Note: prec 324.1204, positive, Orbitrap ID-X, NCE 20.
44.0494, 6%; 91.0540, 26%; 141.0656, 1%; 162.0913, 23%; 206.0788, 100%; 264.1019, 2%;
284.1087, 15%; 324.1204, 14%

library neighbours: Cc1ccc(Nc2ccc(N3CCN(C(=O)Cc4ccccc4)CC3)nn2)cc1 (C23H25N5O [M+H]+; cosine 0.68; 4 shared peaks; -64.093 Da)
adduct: [M+H]+
formula: C17H16F3NO2
smiles: O=C(Cc1ccccc1)NCCOc1cccc(C(F)(F)F)c1
